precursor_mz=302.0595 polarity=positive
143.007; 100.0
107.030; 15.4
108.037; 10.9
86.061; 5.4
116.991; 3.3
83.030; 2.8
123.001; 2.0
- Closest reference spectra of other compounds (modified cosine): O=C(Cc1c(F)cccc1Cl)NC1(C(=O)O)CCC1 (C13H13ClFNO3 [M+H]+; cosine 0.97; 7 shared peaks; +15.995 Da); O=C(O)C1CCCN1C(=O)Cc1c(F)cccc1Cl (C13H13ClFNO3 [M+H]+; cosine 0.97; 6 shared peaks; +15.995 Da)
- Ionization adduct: [M+H]+
- State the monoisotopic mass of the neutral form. 301.0517
- Identify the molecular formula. C13H13ClFNO4
- Fragmentation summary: 143.007 C7H5ClF+, 108.037 C7H5F+, 107.030 C7H4F+
- Enter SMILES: O=C(O)C1CN(C(=O)Cc2c(F)cccc2Cl)CCO1
- MS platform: Bruker timsTOF Pro 2
- Energy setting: 60 eV
- Collision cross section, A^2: 157.9
